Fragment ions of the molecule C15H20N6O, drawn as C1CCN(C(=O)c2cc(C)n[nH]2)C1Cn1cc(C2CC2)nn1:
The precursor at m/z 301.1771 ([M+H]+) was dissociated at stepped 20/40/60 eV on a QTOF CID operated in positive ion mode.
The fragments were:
(84.0816, 8) C5H10N+,(109.0402, 41) C5H5N2O+,(192.1140, 100) C10H14N3O+
Ion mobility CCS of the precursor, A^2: 169.7
